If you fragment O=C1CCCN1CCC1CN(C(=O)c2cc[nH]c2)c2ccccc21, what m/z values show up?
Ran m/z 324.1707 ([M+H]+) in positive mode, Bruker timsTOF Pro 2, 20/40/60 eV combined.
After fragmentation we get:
large (above 30% of base peak) at m/z 231.1498 / 94.0289.
medium (5-30%) at m/z 324.1708 / 146.0971 / 131.0732 / 118.0654 / 98.0603.
small (below 5%) at m/z 138.0919 / 130.0657 / 106.0658 / 66.0340.
Collision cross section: 168.5
